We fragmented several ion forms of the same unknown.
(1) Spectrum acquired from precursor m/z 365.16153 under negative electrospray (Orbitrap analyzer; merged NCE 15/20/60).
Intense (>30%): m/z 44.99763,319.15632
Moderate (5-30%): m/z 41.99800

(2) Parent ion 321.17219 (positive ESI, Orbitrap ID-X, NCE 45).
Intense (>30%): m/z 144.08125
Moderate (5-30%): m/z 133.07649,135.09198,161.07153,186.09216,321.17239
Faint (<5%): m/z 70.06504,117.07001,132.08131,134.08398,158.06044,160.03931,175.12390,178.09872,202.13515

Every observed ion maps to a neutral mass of 320.1633 from 365.16153 as [M+HCOO]-; 320.1649 from 321.17219 as [M+H]+.
What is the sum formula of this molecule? C19H20N4O
Major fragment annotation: from the [M+H]+ precursor, 161.07153 C9H9N2O+, 144.08125 C10H10N+, 135.09198 C8H11N2+, 133.07649 C8H9N2+
Please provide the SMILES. O=C(NCCc1c[nH]c2ccccc12)c1ncnc2c1CCCC2
